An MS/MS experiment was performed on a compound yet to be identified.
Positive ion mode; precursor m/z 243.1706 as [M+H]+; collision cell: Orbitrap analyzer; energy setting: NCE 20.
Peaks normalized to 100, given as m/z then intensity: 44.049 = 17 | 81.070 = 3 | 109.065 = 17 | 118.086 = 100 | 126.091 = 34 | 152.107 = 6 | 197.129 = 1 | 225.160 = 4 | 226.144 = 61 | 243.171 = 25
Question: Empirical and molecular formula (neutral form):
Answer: C12H22N2O3
Question: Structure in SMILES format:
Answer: NCC1CCCC1C(=O)NC(C)C(=O)OCC
